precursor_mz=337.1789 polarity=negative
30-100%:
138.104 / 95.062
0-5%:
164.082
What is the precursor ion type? [M-H]-
Formula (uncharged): C18H22N6O
Label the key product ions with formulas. 138.104 C7H12N3-; 95.062 C5H7N2-
Sum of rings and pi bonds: 11
Structure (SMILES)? Cc1cc(CC(C)NC(=O)Nc2cnn(-c3ccccc3)c2C)n[nH]1
Which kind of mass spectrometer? Bruker timsTOF Pro 2
CE: 20/40/60 eV combined
CCS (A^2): 181.1
